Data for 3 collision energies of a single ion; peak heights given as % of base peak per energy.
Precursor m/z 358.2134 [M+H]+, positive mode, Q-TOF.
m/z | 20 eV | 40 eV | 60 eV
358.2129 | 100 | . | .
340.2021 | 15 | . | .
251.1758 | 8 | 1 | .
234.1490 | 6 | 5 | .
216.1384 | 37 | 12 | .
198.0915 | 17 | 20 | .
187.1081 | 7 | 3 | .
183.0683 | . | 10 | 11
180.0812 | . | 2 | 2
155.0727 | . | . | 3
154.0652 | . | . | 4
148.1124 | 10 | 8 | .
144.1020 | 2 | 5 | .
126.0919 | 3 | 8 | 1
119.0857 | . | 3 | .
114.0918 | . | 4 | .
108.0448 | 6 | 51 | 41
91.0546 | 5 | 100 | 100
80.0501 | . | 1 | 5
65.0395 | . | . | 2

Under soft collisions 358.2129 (C20H28N3O3+) leads; under hard collisions 91.0546 (C7H7+) leads.
fragments	340.2021 C20H26N3O2+, 216.1384 C14H18NO+, 198.0915 C13H12NO+, 108.0448 C6H6NO+, 91.0546 C7H7+
formula	C20H27N3O3
smiles	Cc1cc(C(=O)NCC2(CO)COCC(C)N2Cc2ccccc2)c[nH]1
